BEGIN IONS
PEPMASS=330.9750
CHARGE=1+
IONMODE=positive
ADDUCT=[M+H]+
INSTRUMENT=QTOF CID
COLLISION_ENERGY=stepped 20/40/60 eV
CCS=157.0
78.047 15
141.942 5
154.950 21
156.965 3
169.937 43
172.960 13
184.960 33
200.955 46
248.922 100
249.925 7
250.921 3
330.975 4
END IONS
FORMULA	C11H11BrN2O3S
SMILES	COc1cc(Br)ccc1S(=O)(=O)n1ccc(C)n1
